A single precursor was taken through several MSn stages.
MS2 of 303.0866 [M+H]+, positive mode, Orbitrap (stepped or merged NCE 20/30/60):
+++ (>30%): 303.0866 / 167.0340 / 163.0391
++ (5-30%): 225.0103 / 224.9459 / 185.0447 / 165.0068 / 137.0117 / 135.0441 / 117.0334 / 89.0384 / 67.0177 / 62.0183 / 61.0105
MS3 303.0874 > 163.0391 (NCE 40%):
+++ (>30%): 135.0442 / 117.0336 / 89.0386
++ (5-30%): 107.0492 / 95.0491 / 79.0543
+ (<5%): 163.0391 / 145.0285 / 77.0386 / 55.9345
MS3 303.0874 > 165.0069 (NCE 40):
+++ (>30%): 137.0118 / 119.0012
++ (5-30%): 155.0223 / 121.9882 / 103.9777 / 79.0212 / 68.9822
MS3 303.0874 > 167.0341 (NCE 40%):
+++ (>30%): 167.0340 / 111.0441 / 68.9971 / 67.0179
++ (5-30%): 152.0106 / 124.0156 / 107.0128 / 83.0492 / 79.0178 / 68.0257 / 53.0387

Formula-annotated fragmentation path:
C16H15O6+ -(C7H8O3)-> C9H7O3+
C16H15O6+ -(C8H8O2)-> C8H7O4+
formula: C16H14O6
np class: Shikimates and Phenylpropanoids > Flavonoids > Flavanones
name: Blumeatin
smiles: COc1cc(O)c2c(c1)OC(c1cc(O)cc(O)c1)CC2=O
